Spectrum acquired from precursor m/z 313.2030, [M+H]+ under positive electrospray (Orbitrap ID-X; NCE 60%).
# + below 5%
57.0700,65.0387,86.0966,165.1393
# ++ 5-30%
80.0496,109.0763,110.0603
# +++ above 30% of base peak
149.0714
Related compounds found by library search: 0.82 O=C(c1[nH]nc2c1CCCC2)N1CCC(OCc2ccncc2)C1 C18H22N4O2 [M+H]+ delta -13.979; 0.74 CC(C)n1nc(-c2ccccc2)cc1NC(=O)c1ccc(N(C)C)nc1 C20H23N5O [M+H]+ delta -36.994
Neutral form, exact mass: 312.1950
Molecular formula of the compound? C18H24N4O
Interpreted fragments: 165.1393 C10H17N2+, 149.0714 C8H9N2O+, 110.0603 C6H8NO+, 109.0763 C6H9N2+, 80.0496 C5H6N+, 57.0700 C4H9+
Which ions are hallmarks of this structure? 57.0700 = butyl cation
Which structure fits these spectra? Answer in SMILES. Cc1cc(NC(=O)N(Cc2ccccn2)CC(C)C)cc(C)n1
